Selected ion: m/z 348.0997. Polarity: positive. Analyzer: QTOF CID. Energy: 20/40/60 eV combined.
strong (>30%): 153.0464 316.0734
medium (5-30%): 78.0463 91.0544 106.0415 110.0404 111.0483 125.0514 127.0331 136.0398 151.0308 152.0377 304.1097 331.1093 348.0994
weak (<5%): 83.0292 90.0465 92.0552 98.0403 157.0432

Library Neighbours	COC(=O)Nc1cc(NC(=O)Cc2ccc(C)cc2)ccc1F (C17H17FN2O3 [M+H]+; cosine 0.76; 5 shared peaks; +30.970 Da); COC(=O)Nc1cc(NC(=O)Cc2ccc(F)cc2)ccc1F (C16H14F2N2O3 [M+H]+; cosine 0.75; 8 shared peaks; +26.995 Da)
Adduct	[M+H]+
Formula	C16H14FN3O5
Precursor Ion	C16H15FN3O5+
Neutral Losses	CH4O (methanol) to 316.0734
Diagnostic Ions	91.0544 = benzyl/tropylium
Smiles	COC(=O)Nc1cc(NC(=O)Cc2ccc([N+](=O)[O-])cc2)ccc1F
